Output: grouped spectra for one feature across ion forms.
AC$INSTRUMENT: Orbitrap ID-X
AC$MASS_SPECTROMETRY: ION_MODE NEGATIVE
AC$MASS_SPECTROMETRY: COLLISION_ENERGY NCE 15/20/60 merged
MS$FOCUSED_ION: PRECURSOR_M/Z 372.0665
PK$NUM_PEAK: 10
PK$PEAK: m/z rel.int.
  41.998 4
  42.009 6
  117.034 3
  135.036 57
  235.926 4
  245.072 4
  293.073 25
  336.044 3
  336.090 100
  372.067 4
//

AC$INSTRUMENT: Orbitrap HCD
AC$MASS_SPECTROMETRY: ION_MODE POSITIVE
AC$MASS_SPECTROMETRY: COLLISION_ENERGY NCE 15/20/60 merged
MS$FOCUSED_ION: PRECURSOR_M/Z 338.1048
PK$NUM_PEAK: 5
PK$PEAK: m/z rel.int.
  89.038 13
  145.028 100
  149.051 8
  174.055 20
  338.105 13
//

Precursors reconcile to 337.0971 from 372.0665 as [M+Cl]-; 337.0975 from 338.1048 as [M+H]+.
{"formula": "C17H12FN5O2", "fragments": "from the [M+H]+ precursor, 174.055 C10H8NO2+, 145.028 C9H5O2+, 89.038 C7H5+", "smiles": "C(=O)(NCc1nnnn1-c1ccc(F)cc1)c1cc2ccccc2o1"}
